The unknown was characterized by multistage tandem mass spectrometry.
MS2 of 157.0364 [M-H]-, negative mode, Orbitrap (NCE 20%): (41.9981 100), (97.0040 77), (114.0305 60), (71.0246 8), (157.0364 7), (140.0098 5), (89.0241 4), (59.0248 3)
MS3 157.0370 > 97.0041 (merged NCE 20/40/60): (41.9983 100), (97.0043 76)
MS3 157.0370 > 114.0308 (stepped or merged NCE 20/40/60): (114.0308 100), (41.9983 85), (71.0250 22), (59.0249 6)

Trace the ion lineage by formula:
C4H5N4O3- -(CH4N2O)-> C3HN2O2-
C4H5N4O3- -(CHNO)-> C3H4N3O2-
Determine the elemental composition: C4H6N4O3. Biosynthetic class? Alkaloids / Pseudoalkaloids. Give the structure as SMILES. NC(=O)NC1NC(=O)NC1=O. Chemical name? allantoin. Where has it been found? Aristolochia mollissima, Aristolochia kaempferi, Solanum lycopersicum, among others.
